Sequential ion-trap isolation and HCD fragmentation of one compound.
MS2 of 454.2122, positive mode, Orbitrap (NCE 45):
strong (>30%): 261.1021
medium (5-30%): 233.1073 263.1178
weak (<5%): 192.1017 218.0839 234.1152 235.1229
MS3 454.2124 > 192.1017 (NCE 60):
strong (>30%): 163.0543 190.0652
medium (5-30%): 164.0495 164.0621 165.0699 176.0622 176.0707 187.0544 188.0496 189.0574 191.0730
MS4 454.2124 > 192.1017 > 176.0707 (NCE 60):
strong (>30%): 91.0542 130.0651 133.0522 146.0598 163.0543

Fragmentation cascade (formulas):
C28H28N3O3+ -(C17H14N2O)-> C11H14NO2+ -(CH4)-> C10H10NO2+
Question: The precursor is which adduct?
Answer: [M+H]+
Question: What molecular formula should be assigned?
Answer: C28H27N3O3
Question: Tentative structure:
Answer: COc1cc2c(cc1OC)CN(C(=O)C=Cc1c(-c3ccccc3)n(C)c3ncccc13)CC2
Question: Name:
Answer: SIS3 free base
